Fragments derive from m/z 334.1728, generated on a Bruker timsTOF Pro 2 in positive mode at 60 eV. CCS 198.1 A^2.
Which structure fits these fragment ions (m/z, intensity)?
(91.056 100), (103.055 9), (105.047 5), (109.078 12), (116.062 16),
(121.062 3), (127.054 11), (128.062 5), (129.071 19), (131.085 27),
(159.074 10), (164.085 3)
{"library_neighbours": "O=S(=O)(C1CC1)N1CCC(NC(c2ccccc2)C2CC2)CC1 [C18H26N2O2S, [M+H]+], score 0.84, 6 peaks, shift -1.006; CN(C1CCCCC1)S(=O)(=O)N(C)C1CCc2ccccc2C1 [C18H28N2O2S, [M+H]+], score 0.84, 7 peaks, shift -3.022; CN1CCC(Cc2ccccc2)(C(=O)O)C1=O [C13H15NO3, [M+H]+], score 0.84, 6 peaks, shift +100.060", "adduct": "[M+H]+", "candidate_formulas": "C10H23ClF3N7 (-0.1 ppm), C18H21F2N3O (+0.8 ppm), C10H25F2N5O3S (+2.7 ppm); 34 CHNOPSFCl formulas within 10 ppm", "formula": "C18H21F2N3O", "smiles": "Cc1nn(C(F)F)c(C)c1CC(=O)NC1CCc2ccccc2C1"}
